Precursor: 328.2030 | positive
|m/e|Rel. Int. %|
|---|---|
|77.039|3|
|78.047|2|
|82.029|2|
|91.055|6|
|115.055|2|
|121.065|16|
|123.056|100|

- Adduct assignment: [M+H]+
- Formulas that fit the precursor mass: C19H25N3O2 (+3.2 ppm), C13H27F2N3O4 (-3.8 ppm), C16H29ClF3N (+5.1 ppm), C14H31FNO4P (-5.3 ppm), C12H22FN9O (+7.9 ppm); 27 CHNOPSFCl formulas within 10 ppm
- Assigned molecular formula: C19H25N3O2
- Formula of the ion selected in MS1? C19H26N3O2+
- Assign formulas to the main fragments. 123.056 C6H7N2O+; 121.065 C8H9O+; 91.055 C7H7+
- Informative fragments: 91.055 = benzyl/tropylium, 77.039 = phenyl
- Structure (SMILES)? COc1ccc(C2CCCCCN2C(=O)c2cnn(C)c2C)cc1
- MS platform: Bruker timsTOF Pro 2
- Collision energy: 60 eV
- Collision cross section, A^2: 177.3
